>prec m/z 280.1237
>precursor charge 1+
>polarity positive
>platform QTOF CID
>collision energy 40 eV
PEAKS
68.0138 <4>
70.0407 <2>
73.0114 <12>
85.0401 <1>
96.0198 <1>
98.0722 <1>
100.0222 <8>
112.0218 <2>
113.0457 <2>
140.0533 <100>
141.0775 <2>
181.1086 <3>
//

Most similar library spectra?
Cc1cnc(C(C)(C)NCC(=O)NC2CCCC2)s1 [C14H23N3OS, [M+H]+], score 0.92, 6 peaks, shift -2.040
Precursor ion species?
[M+H]+
Uncharged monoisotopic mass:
279.1154
Formulas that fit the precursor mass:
C7H12F3N9 (-1.3 ppm), C11H22ClN3OS (-2.8 ppm), C12H17N5OS (+3.7 ppm), C14H15F2N3O (-6.8 ppm), C9H15F2N5O3 (+7.6 ppm); 22 CHNOPSFCl formulas within 10 ppm
What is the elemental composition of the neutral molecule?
C12H17N5OS
Note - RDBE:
7
Substructures:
amide, thiazole
Enter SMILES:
CCn1nncc1C(=O)NC(C)(C)c1ncc(C)s1
